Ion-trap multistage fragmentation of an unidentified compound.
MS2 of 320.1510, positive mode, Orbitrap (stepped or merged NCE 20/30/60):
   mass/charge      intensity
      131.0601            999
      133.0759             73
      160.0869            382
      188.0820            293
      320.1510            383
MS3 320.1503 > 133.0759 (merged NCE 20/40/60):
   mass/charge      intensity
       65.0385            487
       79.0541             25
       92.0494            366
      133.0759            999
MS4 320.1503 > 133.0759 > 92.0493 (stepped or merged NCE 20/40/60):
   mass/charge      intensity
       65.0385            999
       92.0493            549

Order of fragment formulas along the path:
C18H18N5O+ -(C10H9N3O)-> C8H9N2+ -(C2H3N)-> C6H6N+
What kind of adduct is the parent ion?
[M+H]+
Predicted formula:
C18H17N5O
Structure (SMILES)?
Cc1nc2ccccc2n1Cc1nc2ccccc2n1CC(N)=O
